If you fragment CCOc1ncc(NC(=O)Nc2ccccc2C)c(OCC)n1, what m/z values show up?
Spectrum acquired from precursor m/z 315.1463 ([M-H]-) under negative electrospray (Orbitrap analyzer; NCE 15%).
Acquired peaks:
{"moz": [182.0924, 154.0613, 106.0655, 153.0535, 269.1032, 315.1452],
 "RelativeIntensity": [1.00, 0.50, 0.25, 0.13, 0.13, 0.04],
 "assignment": ["C8H12N3O2-", "C6H8N3O2-", "C7H8N-", "C6H7N3O2-", "C14H13N4O2-", "C16H19N4O3-"]}
